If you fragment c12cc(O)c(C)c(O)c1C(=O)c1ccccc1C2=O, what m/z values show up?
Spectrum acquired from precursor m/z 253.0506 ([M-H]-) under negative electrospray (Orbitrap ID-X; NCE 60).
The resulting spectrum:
M/Z        intensity  ion
181.065    7          C13H9O-
197.060    3          C13H9O2-
208.052    17         C14H8O2-
209.060    24         C14H9O2-
210.031    11         C13H6O3-
223.039    4          C14H7O3-
224.047    29         C14H8O3-
225.055    100        C14H9O3-
253.049    23         C15H9O4-
